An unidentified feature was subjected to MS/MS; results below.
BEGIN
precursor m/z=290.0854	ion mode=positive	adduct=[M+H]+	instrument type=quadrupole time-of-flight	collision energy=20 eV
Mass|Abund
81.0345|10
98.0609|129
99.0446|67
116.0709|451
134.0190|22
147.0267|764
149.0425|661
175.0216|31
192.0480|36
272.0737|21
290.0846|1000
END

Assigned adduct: [M+H]+. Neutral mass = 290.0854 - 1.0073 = 289.0781 Da.
The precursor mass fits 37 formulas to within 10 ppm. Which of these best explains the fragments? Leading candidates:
C8H21ClN3O2PS +0.2 ppm, 93%
C7H17ClFN5O2S +2.0 ppm, 94%
C15H15NO3S +3.0 ppm, 94%
C9H16N5O2PS +6.5 ppm, 94%
C8H12FN7O2S +8.3 ppm, 94%
Tied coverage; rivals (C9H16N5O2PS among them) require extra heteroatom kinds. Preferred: C15H15NO3S, +3.0 ppm, RDBE 9.
Observed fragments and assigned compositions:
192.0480 C10H10NOS+, loss of C5H6O2
175.0216 C10H7OS+, loss of C5H9NO2
149.0425 C9H9S+, loss of C6H7NO3
147.0267 C9H7S+, loss of C6H9NO3
116.0709 C5H10NO2+, loss of C10H6OS
99.0446 C5H7O2+, loss of C10H9NOS
98.0609 C5H8NO+, loss of C10H8O2S
Assigned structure C1C(NC(=O)Cc2csc3ccccc23)CC1C(=O)O; molecular formula C15H15NO3S.
